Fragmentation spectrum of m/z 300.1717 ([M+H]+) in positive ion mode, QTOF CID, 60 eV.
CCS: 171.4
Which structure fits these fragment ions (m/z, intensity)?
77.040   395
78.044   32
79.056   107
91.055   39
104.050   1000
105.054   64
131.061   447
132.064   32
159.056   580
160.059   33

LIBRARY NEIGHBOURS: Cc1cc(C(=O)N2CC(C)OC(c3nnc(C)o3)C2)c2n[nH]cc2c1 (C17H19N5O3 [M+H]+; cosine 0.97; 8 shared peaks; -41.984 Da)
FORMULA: C17H21N3O2
FRAGMENTS: 159.056 C9H7N2O+; 131.061 C8H7N2+; 104.050 C7H6N+; 79.056 C6H7+; 77.040 C6H5+
SMILES: Cc1cc(C(=O)N2CCC(O)C23CCCC3)c2n[nH]cc2c1
